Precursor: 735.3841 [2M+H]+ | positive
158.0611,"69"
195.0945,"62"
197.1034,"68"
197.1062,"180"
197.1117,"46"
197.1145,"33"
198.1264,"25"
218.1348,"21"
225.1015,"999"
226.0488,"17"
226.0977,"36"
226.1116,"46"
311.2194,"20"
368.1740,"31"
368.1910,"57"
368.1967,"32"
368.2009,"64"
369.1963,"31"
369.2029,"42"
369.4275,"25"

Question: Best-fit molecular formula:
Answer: C21H25N3O3
Question: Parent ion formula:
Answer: C42H51N6O6+
Question: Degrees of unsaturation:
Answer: 11
Question: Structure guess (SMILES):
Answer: Cc1ccccc1-n1ncc(C(=O)OCC(=O)N2CCCCC2)c1C1CC1
Question: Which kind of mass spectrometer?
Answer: Bruker timsTOF Pro 2
Question: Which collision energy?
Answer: 60 eV
